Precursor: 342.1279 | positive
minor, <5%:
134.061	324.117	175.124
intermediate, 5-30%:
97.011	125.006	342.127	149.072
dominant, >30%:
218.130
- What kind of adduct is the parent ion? [M+H]+
- Molecular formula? C18H19N3O2S
- Any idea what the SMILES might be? c1ccc(C)c(NC(=O)Cc2cccs2)c1-c1nc(C(C)C)no1
- Instrument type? Bruker timsTOF Pro 2
- Energy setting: 20 eV
- CCS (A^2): 175.2
